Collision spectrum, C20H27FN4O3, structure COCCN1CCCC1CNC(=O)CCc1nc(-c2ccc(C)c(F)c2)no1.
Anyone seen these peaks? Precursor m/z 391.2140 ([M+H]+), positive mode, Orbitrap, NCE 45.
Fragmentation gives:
strong (>30%): 142.1224
medium (5-30%): 56.0492 58.0648 59.0489 84.0804 88.0753 110.0961 205.0774
weak (<5%): 67.0539 82.0648 114.0910 128.1067
